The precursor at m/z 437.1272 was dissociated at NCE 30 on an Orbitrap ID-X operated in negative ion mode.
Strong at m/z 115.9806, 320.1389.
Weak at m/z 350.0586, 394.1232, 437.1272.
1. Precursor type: [M-H]-
2. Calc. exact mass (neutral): 438.1362
3. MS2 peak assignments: 320.1389 C19H18N3O2-, 115.9806 C3H2NO2S-
4. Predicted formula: C22H22N4O4S
5. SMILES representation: O=C1Nc2ccc(CN3C(=O)CSC3=O)cc2C1=Cc1cc(CN2CCOCC2)c[nH]1
